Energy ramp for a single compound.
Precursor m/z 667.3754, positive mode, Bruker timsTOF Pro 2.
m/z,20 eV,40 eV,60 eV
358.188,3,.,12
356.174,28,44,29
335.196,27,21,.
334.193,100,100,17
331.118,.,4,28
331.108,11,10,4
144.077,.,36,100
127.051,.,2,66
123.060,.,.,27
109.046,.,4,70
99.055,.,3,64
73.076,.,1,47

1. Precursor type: [2M+H]+
2. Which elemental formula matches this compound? C18H24FN3O2
3. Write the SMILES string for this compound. O=C1CN(C(=O)NCC2(c3ccc(F)cc3)CCCCC2)CCN1
